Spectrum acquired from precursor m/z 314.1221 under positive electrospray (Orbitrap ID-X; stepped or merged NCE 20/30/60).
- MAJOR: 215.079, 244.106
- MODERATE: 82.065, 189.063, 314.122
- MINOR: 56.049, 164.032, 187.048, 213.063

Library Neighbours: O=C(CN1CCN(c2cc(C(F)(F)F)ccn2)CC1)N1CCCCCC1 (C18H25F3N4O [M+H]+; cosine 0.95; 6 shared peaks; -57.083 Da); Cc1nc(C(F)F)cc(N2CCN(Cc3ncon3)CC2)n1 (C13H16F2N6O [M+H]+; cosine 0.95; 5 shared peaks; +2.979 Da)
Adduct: [M+H]+
Neutral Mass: 313.1150
Formula: C13H14F3N5O
Fragments: 244.106 C11H13F3N3+, 215.079 C10H10F3N2+, 189.063 C8H8F3N2+, 82.065 C5H8N+
Groups: tertiary amine; pyridine; piperazine; trifluoromethyl
Smiles: FC(F)(F)c1ccc(N2CCN(Cc3nnco3)CC2)nc1
Name: 1-[(1,3,4-oxadiazol-2-yl)methyl]-4-[5-(trifluoromethyl)pyridin-2-yl]piperazine
